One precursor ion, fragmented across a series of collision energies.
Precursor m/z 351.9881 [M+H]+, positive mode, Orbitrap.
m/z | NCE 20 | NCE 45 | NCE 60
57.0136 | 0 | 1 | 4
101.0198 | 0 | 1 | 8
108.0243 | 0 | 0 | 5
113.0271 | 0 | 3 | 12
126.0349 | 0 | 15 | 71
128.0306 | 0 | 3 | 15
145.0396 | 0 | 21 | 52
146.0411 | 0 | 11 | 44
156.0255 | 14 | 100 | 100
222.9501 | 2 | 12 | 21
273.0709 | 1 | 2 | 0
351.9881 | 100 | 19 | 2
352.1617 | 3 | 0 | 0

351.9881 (C14H9BrF2N3O+) dominates at low energy and 156.0255 (C7H4F2NO+) at high energy.
1. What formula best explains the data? C14H8BrF2N3O
2. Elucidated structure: Nc1ccc(F)c(C(=O)c2c[nH]c3ncc(Br)cc23)c1F
